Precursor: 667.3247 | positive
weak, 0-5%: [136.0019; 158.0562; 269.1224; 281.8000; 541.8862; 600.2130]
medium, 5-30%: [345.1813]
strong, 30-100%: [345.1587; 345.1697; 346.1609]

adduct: [2M+Na]+
formula: C17H23FN2O3
fragments: 345.1587 C17H23FN2NaO3+
instrument: Bruker timsTOF Pro 2
collision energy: 40 eV
ccs: 248.7
